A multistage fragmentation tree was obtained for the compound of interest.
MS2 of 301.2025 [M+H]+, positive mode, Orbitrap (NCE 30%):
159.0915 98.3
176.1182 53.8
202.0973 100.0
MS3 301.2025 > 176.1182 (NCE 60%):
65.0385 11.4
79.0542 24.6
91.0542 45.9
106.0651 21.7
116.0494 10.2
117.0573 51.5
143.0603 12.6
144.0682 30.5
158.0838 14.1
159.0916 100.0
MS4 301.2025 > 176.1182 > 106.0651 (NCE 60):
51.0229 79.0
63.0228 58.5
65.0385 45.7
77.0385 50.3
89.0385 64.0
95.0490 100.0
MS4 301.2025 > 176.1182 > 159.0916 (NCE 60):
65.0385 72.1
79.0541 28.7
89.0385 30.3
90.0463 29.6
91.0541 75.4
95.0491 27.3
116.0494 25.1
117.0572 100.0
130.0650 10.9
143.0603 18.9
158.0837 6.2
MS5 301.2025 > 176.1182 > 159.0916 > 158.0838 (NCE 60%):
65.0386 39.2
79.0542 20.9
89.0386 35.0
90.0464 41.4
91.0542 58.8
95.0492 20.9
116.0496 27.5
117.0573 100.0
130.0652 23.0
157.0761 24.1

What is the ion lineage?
C17H25N4O+ -(C7H11NO)-> C10H14N3+ -(C3H6N2)-> C7H8N+
C17H25N4O+ -(C7H11NO)-> C10H14N3+ -(H3N)-> C10H11N2+ -(H)-> C10H10N2+
1. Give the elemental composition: C17H24N4O
2. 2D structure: Cc1ccc2c(c1)nc(CNC(=O)NCC1CCCC1)n2C
